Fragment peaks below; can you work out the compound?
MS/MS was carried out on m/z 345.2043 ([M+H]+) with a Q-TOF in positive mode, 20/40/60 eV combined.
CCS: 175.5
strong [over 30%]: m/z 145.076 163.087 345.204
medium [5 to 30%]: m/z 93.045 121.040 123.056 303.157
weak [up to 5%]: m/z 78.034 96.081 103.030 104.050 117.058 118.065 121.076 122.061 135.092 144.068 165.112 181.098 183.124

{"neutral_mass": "344.1961", "precursor_ion": "C17H25N6O2+", "formula": "C17H24N6O2", "smiles": "c1cn(CC2(O)CCCN(C(=O)c3cccnc3NC(C)C)C2)nn1"}
